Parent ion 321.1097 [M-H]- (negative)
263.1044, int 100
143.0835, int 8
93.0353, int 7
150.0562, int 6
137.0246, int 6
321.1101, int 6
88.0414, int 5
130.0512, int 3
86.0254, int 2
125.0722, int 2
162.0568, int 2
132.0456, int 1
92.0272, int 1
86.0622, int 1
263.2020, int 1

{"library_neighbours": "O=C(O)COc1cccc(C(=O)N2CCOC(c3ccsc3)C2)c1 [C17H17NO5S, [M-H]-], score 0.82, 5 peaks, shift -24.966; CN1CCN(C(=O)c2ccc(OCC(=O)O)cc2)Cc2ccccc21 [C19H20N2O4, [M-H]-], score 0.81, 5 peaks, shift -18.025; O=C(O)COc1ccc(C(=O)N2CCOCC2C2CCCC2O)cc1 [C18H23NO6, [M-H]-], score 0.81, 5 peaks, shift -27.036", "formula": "C15H18N2O6", "fragments": "263.1044 C13H15N2O4-; 150.0562 C8H8NO2-; 143.0835 C6H11N2O2-; 93.0353 C6H5O-; 88.0414 C3H6NO2-", "smiles": "c1cc(OCC(=O)O)ccc1C(=O)N1CCOC(C(=O)NC)C1", "instrument": "Bruker timsTOF Pro 2", "collision_energy": "20/40/60 eV combined", "ccs": "168.6"}
